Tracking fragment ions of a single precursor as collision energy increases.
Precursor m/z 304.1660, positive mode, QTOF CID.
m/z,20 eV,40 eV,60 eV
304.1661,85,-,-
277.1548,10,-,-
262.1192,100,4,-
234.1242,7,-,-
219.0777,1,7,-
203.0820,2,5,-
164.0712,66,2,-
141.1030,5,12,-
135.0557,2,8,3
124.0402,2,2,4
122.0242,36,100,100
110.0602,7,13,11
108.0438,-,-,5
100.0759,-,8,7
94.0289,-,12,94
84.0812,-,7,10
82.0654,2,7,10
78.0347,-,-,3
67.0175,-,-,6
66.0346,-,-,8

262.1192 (C13H16N3O3+) dominates at low energy and 122.0242 (C6H4NO2+) at high energy.
{"adduct": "[M+H-CH3OH]+", "fragments": "277.1548 C15H21N2O3+; 262.1192 C13H16N3O3+; 164.0712 C9H10NO2+; 141.1030 C7H13N2O+; 122.0242 C6H4NO2+; 110.0602 C6H8NO+; 94.0289 C5H4NO+; 84.0812 C5H10N+", "formula": "C17H25N3O4", "name": "2-(methoxymethyl)-N-methyl-1-[2-(propan-2-yloxy)pyridine-3-carbonyl]pyrrolidine-2-carboxamide", "smiles": "CNC(=O)C1(COC)CCCN1C(=O)c1cccnc1OC(C)C"}
